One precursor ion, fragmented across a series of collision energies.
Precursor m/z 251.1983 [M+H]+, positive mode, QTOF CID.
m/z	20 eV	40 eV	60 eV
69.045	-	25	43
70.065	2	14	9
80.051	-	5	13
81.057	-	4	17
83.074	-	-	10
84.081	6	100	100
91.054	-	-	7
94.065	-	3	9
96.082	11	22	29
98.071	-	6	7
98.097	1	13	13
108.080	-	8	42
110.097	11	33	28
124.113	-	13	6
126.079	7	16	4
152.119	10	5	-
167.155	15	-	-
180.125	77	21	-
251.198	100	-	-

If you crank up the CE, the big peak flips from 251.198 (C12H23N6+) to 84.081 (C5H10N+).
{"fragments": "180.125 C8H14N5+; 167.155 C10H19N2+; 126.079 C4H8N5+; 124.113 C8H14N+; 110.097 C7H12N+; 108.080 C7H10N+; 98.097 C6H12N+; 96.082 C6H10N+", "formula": "C12H22N6", "smiles": "Cn1nnc(CN2CCC(N3CCCC3)CC2)n1"}
